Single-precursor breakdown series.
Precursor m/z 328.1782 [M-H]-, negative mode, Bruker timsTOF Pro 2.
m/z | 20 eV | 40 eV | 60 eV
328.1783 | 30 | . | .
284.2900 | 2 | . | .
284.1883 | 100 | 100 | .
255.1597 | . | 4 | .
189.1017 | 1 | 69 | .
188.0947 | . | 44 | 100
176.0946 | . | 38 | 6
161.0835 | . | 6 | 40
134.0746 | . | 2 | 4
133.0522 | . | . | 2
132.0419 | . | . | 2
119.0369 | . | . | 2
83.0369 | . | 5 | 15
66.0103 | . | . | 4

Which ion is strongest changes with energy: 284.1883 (C16H22N5-) at the low end, 188.0947 (C9H10N5-) at the high end.
FORMULA: C17H23N5O2
SMILES: CCCc1cc(N2CC3CCCCC3(C(=O)O)C2)n2ncnc2n1
